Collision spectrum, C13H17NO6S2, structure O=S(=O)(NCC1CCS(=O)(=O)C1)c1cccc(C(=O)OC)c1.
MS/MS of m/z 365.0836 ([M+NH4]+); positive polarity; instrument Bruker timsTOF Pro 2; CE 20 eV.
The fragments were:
# large (over 30%)
316.031 [C12H14NO5S2+]
# medium (5 to 30%)
348.057 [C13H18NO6S2+]	318.027
# small (up to 5%)
334.040 [C12H16NO6S2+]	350.054
